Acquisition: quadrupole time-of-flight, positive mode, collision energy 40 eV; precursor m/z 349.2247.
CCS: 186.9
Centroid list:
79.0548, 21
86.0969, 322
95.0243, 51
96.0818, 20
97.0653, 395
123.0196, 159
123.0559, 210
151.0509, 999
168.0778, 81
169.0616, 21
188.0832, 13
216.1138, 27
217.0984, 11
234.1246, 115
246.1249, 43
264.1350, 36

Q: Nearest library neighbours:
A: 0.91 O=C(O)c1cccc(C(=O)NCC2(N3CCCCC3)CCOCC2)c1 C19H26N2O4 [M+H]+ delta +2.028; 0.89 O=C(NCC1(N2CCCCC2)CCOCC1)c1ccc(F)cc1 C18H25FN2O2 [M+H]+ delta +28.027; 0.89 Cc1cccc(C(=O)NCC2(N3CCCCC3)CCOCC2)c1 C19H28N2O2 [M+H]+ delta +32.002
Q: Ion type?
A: [M+H]+
Q: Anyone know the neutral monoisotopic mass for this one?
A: 348.2161
Q: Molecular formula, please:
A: C18H28N4O3
Q: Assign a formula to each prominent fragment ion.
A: 151.0509 C7H7N2O2+; 123.0559 C6H7N2O+; 123.0196 C5H3N2O2+; 97.0653 C6H9O+; 86.0969 C5H12N+
Q: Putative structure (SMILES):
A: CCOc1cnc(C(=O)NCC2(N3CCCCC3)CCOCC2)cn1
Q: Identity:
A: 5-ethoxy-N-{[4-(piperidin-1-yl)oxan-4-yl]methyl}pyrazine-2-carboxamide
